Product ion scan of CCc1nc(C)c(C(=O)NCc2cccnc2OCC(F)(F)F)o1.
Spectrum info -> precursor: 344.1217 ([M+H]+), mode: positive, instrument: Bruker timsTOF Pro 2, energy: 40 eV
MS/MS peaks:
Peak	ProductMz	RA	assignment
1	112.076	100	C6H10NO+
2	190.048	66	C8H7F3NO+
3	344.122	34	C15H17F3N3O3+
4	97.053	26	C5H7NO+
5	92.050	18
6	123.056	15	C6H7N2O+
7	138.056	10	C7H8NO2+
8	205.059	9	C8H8F3N2O+
